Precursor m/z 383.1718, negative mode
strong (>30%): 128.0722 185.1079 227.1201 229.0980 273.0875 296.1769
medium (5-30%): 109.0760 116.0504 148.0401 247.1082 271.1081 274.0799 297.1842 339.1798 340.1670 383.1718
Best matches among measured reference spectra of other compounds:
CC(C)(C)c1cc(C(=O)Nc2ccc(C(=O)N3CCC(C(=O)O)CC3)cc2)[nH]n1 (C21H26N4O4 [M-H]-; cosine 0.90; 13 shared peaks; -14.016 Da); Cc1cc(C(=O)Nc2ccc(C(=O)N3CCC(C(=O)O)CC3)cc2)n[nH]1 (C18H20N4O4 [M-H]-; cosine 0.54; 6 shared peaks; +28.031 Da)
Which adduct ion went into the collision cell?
[M-H]-
So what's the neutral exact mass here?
384.1798
Which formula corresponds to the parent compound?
C20H24N4O4
The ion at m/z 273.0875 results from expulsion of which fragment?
C6H10N2
Deduced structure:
CCCc1cc(C(=O)Nc2ccc(C(=O)N3CCC(C(=O)O)CC3)cc2)[nH]n1
Which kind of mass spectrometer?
Bruker timsTOF Pro 2
Collision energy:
40 eV
CCS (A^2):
216.3
